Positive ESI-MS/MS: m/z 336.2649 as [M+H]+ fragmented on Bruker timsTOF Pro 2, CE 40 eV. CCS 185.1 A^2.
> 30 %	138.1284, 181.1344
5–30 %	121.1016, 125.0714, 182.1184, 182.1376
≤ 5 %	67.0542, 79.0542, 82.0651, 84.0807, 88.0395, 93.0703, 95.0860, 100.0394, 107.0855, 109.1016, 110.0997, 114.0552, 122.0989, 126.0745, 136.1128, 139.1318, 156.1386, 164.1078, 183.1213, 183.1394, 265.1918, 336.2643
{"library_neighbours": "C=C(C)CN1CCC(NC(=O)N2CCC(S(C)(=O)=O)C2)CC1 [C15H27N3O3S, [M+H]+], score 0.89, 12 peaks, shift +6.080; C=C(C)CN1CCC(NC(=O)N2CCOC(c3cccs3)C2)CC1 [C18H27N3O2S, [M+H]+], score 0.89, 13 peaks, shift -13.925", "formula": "C19H33N3O2", "precursor_ion": "C19H34N3O2+", "diagnostic_ions": "84.0807 = tetrahydropyridinium (piperidine type)", "smiles": "N1(CC(=C)C)CCC(NC(=O)N2CCC3(O)CCCCC3C2)CC1"}
